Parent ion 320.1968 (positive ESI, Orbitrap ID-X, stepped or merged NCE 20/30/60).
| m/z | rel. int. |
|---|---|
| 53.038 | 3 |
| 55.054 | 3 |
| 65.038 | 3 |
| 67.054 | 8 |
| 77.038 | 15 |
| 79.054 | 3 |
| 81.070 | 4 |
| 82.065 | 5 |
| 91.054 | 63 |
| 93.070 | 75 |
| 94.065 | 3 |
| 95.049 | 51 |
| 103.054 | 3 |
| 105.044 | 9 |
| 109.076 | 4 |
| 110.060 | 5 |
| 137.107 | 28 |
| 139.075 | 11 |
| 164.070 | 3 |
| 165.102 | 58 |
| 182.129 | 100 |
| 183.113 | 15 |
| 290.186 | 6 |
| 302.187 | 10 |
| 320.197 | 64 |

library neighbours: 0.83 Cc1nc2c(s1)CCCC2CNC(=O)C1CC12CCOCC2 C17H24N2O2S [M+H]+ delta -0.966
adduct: [M+H]+
neutral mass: 319.1896
candidate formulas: C17H25N3O3 (-0.2 ppm), C10H25N9OS (-2.4 ppm), C12H26ClN7O (+2.5 ppm), C12H25F4N3O2 (+3.9 ppm); 8 CHNOPSFCl formulas within 5 ppm
formula: C17H25N3O3
smiles: CCc1n[nH]c(=O)c(CNC(=O)C2CC23CCOCC3)c1CC
